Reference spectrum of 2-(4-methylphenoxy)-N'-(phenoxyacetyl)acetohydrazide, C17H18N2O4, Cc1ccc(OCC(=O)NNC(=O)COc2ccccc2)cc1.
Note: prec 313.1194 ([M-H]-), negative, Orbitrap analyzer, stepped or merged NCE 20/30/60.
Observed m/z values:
#m/z	Height
55.0183	21
75.0081	22
93.0342	999
107.0499	904
111.0194	40
135.0810	21
149.0601	35
163.0758	52
313.1193	533
